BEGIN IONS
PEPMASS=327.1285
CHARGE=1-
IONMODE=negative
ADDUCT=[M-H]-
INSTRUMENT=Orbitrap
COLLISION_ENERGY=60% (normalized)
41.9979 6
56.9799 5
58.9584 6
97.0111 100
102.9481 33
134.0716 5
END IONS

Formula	C17H20N4OS
Smiles	Cc1ccc(C(=O)NC2CCN(c3ncnc4c3CCC4)C2)s1
Name	N-(1-{5H,6H,7H-CYCLOPENTA[D]PYRIMIDIN-4-YL}PYRROLIDIN-3-YL)-5-METHYLTHIOPHENE-2-CARBOXAMIDE
